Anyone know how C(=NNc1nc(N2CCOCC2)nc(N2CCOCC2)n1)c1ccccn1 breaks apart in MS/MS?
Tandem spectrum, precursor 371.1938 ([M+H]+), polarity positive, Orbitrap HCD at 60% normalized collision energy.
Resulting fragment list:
peak_mz:
105.0443; 111.0661; 138.0659; 191.1036; 209.1145; 221.1145; 223.1302; 235.1302
Relative intensity:
100; 9; 8; 7; 9; 18; 14; 9
label:
C6H5N2+; -; -; C8H11N6+; C8H13N6O+; C9H13N6O+; C9H15N6O+; C10H15N6O+
